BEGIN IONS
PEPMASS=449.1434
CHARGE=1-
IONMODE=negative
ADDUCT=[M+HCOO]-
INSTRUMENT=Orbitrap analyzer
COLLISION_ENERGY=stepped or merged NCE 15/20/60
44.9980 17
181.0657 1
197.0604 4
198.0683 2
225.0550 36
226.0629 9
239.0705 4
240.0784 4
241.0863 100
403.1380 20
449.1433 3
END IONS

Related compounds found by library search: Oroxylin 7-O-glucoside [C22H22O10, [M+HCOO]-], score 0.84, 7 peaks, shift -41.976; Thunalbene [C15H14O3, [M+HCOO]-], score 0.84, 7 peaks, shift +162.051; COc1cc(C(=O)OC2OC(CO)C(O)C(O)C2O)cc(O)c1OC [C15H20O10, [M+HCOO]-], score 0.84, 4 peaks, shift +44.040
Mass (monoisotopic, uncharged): 404.1471
Formulas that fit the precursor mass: C18H24N6OS2 (-0.3 ppm), C14H29O11P (+1.1 ppm), C21H24O8 (-4.8 ppm); 80 CHNOPSFCl formulas within 5 ppm
Best-fit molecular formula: C21H24O8
State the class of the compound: Stilbene glycosides
From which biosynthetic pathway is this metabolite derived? Shikimates and Phenylpropanoids > Stilbenoids
Proposed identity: Pinostilbenoside
Proposed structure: COc1cc(O)cc(C=Cc2ccc(OC3OC(CO)C(O)C(O)C3O)cc2)c1
In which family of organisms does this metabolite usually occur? Pinaceae
